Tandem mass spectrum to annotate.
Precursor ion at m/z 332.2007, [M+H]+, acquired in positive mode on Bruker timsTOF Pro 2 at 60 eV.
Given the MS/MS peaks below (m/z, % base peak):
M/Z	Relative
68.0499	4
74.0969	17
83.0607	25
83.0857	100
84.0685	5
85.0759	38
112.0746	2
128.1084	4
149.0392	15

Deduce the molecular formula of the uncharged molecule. C15H29N3O3S. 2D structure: CCN(CC)S(=O)(=O)N1CCN(C(=O)C2CCCCC2)CC1.
